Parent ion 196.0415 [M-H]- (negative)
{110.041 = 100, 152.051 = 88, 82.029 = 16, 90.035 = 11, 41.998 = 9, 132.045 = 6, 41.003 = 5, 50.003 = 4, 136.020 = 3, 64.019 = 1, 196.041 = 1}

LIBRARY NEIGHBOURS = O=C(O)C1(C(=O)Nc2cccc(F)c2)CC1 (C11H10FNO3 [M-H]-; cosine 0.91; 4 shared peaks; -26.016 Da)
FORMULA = C9H8FNO3
FRAGMENTS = 152.051 C8H7FNO-; 110.041 C6H5FN-; 90.035 C6H4N-
DIAGNOSTIC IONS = 41.998 = cyanate
GROUPS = carboxylic acid, amide, benzene ring, aryl fluoride
NAME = 5-acetamido-2-fluorobenzoic acid
SMILES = CC(=O)Nc1ccc(F)c(C(=O)O)c1
INSTRUMENT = Orbitrap ID-X, MSn scans merged into one pseudo-MS2
COLLISION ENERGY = merged NCE 15/20/40/60
